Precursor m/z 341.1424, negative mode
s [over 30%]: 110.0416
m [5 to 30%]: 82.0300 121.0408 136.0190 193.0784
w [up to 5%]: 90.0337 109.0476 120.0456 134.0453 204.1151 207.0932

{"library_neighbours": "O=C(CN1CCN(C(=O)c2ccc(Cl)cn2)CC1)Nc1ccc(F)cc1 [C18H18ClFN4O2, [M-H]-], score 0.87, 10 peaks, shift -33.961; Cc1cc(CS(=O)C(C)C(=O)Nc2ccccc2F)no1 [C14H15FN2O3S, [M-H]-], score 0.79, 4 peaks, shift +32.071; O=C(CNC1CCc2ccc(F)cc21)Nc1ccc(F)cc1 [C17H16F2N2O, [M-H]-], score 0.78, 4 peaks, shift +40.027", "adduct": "[M-H]-", "formula": "C18H19FN4O2", "fragments": "193.0784 C10H10FN2O-, 121.0408 C6H5N2O-, 110.0416 C6H5FN-, 82.0300 C4H4NO-", "rdbe": "11", "groups": "amide; tertiary amine; benzene ring; pyridine; piperazine; aryl fluoride", "smiles": "O=C(CN1CCN(C(=O)c2ccccn2)CC1)Nc1ccc(F)cc1", "instrument": "Bruker timsTOF Pro 2", "collision_energy": "40 eV", "ccs": "187.7"}
